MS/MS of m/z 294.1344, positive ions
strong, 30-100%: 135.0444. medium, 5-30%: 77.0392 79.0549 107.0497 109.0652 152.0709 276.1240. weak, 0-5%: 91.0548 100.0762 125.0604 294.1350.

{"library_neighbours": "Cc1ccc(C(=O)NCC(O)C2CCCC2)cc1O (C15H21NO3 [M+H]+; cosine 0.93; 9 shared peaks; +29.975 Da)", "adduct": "[M+H]+", "candidate_formulas": "C8H16F5N5O (-1.3 ppm), C11H15F4N5 (+2.6 ppm), C15H19NO5 (+2.7 ppm), C13H16FN5O2 (-5.7 ppm), C8H16FN7O4 (+8.0 ppm); 23 CHNOPSFCl formulas within 10 ppm", "formula": "C15H19NO5", "fragments": "276.1240 C15H18NO4+; 152.0709 C8H10NO2+; 135.0444 C8H7O2+; 109.0652 C7H9O+; 107.0497 C7H7O+; 91.0548 C7H7+; 79.0549 C6H7+; 77.0392 C6H5+", "neutral_losses": "H2O (water) to 276.1240", "diagnostic_ions": "77.0392 = phenyl", "smiles": "Cc1ccc(C(=O)NC2(CC(=O)O)CCOCC2)cc1O", "instrument": "Bruker timsTOF Pro 2", "collision_energy": "20/40/60 eV combined", "ccs": "167.2"}
